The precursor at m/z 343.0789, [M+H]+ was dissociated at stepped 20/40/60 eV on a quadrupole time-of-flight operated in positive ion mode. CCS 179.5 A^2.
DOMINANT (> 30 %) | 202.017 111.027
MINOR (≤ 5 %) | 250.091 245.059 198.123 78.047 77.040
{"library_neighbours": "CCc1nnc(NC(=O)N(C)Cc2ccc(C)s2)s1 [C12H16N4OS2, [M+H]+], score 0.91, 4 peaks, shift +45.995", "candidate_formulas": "C12H18ClF2N2O3P (+1.3 ppm), C17H17F3S2 (-2.2 ppm), C14H18N2O4S2 (+2.4 ppm), C13H11N8O2P (-7.7 ppm), C15H14F3N2O2P (-8.4 ppm); 109 CHNOPSFCl formulas within 10 ppm", "formula": "C14H18N2O4S2", "groups": "amide; sulfonamide; furan; thiophene", "smiles": "CNS(=O)(=O)c1cc(C(=O)N(C)Cc2sccc2C)c(C)o1"}
